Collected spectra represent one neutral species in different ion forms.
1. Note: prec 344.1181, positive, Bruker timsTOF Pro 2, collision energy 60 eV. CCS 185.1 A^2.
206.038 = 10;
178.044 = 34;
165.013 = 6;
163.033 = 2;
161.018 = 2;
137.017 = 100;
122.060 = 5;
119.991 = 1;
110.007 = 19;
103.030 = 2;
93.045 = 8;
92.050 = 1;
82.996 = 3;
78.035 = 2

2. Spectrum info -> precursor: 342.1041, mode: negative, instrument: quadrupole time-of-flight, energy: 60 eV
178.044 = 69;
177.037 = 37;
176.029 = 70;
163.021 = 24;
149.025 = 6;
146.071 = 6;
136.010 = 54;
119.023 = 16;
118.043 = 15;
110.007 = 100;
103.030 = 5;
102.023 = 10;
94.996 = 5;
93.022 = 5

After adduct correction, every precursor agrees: 343.1108 from 344.1181 as [M+H]+, 343.1114 from 342.1041 as [M-H]-.
1. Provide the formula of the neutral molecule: C16H17N5O2S
2. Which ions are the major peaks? from the [M-H]- precursor, 178.044 C8H8N3S-, 176.029 C8H6N3S-, 119.023 C6H3N2O-, 103.030 C6H3N2-, 102.023 C6H2N2-
3. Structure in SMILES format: COc1ccnc(CNC(=O)c2sc3nc(C)nc(N)c3c2C)c1
